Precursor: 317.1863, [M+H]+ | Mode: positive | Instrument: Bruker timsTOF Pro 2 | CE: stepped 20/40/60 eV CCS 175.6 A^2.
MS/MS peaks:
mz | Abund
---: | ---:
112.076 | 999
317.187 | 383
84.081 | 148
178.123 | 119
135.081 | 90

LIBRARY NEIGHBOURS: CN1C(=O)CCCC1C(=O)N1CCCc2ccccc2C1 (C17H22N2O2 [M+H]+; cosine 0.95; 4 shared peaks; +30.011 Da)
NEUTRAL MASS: 316.1787
FORMULA: C18H24N2O3
PRECURSOR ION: C18H25N2O3+
FRAGMENTS: 178.123 C11H16NO+; 135.081 C9H11O+; 112.076 C6H10NO+; 84.081 C5H10N+
GROUPS: amide, lactam, methoxy, benzene ring
SMILES: C1CC(=O)N(C)C(C(=O)N2CCCCc3ccc(OC)cc32)C1
